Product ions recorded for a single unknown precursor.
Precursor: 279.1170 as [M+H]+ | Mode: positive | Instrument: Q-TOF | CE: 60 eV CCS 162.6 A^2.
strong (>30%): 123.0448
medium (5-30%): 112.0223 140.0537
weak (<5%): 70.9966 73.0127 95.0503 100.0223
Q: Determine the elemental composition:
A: C14H18N2O2S
Q: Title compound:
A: 2,4-dimethyl-N-[1-(4-methyl-1,3-thiazol-2-yl)propyl]furan-3-carboxamide
Q: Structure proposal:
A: CCC(NC(=O)c1c(C)coc1C)c1nc(C)cs1
